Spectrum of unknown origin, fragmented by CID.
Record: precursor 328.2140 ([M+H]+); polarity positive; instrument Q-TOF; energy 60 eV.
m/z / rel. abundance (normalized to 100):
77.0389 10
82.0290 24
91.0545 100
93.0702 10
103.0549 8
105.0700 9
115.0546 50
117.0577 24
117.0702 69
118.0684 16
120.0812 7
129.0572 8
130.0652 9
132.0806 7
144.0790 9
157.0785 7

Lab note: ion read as [M+H]+, so M = 328.2140 - 1.0073 = 327.2067 Da.
Entry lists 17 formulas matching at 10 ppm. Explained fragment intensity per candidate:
C15H26FN5O2 -1.0 ppm, 77%
C18H25N5O +2.5 ppm, 91%
C16H30N3O2P -2.6 ppm, 77%
C17H29NO5 +6.6 ppm, 46%
C15H29N5OS -7.8 ppm, 78%
Going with C18H25N5O here - most fragments fit it, +2.5 ppm off, RDBE 9.
Fragment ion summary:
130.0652 C9H8N+, loss of C9H18N4O
117.0702 C9H9+, loss of C9H17N5O
117.0577 C8H7N+, loss of C10H19N4O
115.0546 C9H7+, loss of C9H19N5O
105.0700 C8H9+, loss of C10H17N5O
103.0549 C8H7+, loss of C10H19N5O
93.0702 C7H9+, loss of C11H17N5O
91.0545 C7H7+, loss of C11H19N5O; benzyl/tropylium
77.0389 C6H5+, loss of C12H21N5O; phenyl
Annotation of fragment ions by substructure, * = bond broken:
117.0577 *Cc1ccc(CN*)cc1
105.0700 *Cc1ccc(C*)cc1
103.0549 *Cc1ccc(C*)cc1
77.0389 *c1ccc(*)cc1
Spectrum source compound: CC1CCN(Cc2ccc(CNC(=O)c3cnnn3C)cc2)CC1, C18H25N5O.
